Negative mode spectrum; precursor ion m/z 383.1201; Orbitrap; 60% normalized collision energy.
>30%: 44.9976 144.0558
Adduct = [M+Cl]-
Formula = C18H24N2O3S
Precursor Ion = C18H24ClN2O3S-
Smiles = OCCOC(CNC(=O)NCCCc1ccccc1)c1cccs1
